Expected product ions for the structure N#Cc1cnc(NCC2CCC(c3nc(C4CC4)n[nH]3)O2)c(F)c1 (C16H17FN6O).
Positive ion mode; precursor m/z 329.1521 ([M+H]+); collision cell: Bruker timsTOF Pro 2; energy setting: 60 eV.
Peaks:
Medium [5–30 %]	80.0502	81.0448	92.0498	103.0293 [C6H3N2+]	110.0718 [C5H8N3+]	120.0569	123.0358 [C6H4FN2+]	123.0794	136.0875	148.0312 [C7H3FN3+]	148.0874 [C8H10N3+]	156.0569	161.0519 [C9H6FN2+]	162.0469 [C8H5FN3+]	174.1035	175.0547	188.0614 [C10H7FN3+]
Tall [> 30 %]	121.0200 [C6H2FN2+]	150.0470 [C7H5FN3+]	176.0627 [C9H7FN3+]
